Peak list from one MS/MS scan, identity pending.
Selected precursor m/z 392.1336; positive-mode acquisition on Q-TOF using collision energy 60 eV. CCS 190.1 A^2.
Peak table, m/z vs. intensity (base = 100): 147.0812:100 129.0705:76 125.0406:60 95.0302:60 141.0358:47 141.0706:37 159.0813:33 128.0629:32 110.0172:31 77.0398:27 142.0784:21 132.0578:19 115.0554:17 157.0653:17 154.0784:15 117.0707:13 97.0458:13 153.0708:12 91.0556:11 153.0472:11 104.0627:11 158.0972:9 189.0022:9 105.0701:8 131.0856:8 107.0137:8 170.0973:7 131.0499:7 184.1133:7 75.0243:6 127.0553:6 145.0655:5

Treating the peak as [M+H]+ leaves a neutral of 392.1336 - 1.0073 = 391.1263 Da.
Mass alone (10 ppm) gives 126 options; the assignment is C20H22FNO4S, error +2.5 ppm, RDBE 10.
Interpreting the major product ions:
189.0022 C7H6FO3S+, loss of C13H17NO
157.0653 C11H9O+, loss of C9H14FNO3S
125.0406 C7H6FO+, loss of C13H17NO3S
110.0172 C6H3FO+, loss of C14H20NO3S
105.0701 C8H9+, loss of C12H14FNO4S
97.0458 C6H6F+, loss of C14H17NO4S
95.0302 C6H4F+, loss of C14H19NO4S
Fragment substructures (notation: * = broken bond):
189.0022 *S(=O)(=O)c1ccc(OC)c(F)c1
125.0406 *c1ccc(OC)c(F)c1
110.0172 *Oc1ccc(*)cc1F
105.0701 *CCc1ccccc1*
Conclusion: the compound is COc1ccc(S(=O)(=O)N2CCC3(CC2)OCCc2ccccc23)cc1F, formula C20H22FNO4S.
